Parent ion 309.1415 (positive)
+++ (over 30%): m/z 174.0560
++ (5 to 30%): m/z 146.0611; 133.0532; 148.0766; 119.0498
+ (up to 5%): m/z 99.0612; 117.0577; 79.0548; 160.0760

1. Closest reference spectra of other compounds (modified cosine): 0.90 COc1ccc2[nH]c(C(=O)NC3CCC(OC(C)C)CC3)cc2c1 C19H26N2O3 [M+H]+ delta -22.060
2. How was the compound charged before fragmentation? [M+H]+
3. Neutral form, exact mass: 308.1336
4. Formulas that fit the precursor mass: C11H24N4O2S2 (+0.5 ppm), C16H18F2N2O2 (+1.9 ppm), C11H18F6N2O (+6.1 ppm), C9H21N6O4P (-6.4 ppm), C11H16F4N6 (-9.8 ppm); 33 CHNOPSFCl formulas within 10 ppm
5. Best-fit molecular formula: C16H18F2N2O2
6. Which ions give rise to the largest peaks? 174.0560 C10H8NO2+; 117.0577 C8H7N+; 99.0612 C6H8F+
7. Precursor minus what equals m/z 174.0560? C6H11F2N
8. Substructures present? amide; methoxy; benzene ring; indole
9. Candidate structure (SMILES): COc1ccc2[nH]c(C(=O)NCC3CCCC3(F)F)cc2c1
10. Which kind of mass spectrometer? Bruker timsTOF Pro 2
11. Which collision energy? 40 eV
12. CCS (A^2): 172.2
